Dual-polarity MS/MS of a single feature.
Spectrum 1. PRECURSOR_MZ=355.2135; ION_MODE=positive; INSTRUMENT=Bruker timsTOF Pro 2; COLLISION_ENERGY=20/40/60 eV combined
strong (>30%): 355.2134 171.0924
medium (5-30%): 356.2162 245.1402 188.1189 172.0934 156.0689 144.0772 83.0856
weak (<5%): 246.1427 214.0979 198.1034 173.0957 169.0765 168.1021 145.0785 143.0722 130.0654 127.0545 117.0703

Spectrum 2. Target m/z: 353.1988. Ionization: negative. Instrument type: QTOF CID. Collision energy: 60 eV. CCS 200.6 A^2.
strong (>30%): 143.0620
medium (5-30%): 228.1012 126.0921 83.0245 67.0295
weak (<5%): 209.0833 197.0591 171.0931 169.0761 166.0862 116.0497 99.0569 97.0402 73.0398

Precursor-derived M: 354.2062 from 355.2135 as [M+H]+; 354.2061 from 353.1988 as [M-H]-.
FORMULA: C20H26N4O2
FRAGMENTS: from the [M+H]+ precursor, 245.1402 C13H17N4O+; 188.1189 C11H14N3+; 171.0924 C11H11N2+; 156.0689 C10H8N2+; 83.0856 C6H11+
SMILES: CC(NC(=O)CNC(=O)C1CCCCC1)c1ccc(-n2ccnc2)cc1
